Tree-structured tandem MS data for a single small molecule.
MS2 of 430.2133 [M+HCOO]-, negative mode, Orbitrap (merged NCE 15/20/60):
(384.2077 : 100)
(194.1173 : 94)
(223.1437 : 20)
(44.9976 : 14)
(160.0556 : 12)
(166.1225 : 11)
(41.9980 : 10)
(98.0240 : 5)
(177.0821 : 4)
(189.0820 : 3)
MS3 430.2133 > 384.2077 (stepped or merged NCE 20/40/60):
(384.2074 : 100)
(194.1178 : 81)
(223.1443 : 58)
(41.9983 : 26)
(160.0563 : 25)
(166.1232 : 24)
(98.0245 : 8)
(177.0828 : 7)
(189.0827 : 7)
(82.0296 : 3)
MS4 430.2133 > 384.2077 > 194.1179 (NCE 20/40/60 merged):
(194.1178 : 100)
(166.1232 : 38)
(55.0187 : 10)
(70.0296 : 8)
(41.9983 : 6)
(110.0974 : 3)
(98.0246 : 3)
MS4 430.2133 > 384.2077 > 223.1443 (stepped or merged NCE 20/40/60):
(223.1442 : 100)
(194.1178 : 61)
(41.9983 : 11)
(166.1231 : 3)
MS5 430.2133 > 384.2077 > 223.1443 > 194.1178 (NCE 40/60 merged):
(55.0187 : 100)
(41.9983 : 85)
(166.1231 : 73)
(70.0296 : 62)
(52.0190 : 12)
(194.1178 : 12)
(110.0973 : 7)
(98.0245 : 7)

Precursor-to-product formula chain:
C23H29FN3O4- -(CH2O2)-> C22H27FN3O2- -(C11H11FN2)-> C11H16NO2-
C23H29FN3O4- -(CH2O2)-> C22H27FN3O2- -(C10H8FN)-> C12H19N2O2- -(CH3N)-> C11H16NO2-
{"formula": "C22H28FN3O2", "class": "Indoles and derivatives / Indoles", "smiles": "O=C(NC1CCCCCC1)C1CC(=O)N(CCc2c[nH]c3ccc(F)cc23)C1"}
